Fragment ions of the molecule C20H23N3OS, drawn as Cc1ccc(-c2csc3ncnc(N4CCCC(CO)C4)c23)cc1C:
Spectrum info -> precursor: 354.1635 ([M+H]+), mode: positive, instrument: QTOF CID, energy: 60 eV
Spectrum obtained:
mass/charge  INTENSITY  Ion
196.099  24
199.051  54
211.036  25
214.067  38
224.044  47
225.048  29  C13H9N2S+
226.059  55
238.050  24
239.062  38
241.078  47  C14H13N2S+
253.069  43
254.075  59  C14H12N3S+
255.082  24
256.089  57  C14H14N3S+
268.091  100  C15H14N3S+
280.090  28  C16H14N3S+
Ion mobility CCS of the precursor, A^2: 182.4
